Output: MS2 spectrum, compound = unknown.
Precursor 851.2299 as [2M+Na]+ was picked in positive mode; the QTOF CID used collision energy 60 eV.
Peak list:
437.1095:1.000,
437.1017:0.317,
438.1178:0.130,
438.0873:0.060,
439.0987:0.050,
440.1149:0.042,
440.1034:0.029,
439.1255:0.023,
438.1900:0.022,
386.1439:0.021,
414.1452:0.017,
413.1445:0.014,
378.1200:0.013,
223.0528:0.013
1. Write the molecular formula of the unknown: C20H22N4O2S2
2. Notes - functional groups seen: sulfonamide, thioether, benzene ring
3. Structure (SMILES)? C1CC1c1nc(SCc2cccc(S(=O)(=O)N(C)C)c2)nn1-c1ccccc1
